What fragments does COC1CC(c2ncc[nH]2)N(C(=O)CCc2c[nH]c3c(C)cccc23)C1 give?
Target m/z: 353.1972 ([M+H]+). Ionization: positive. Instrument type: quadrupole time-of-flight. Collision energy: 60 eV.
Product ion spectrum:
144.0814 100 C10H10N+
143.0735 10 C10H9N+
142.0660 5 C10H8N+
119.0610 28 C7H7N2+
115.0550 4 C9H7+
100.0762 5 C5H10NO+
69.0458 18 C3H5N2+
68.0504 8 C4H6N+
CCS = 177.5
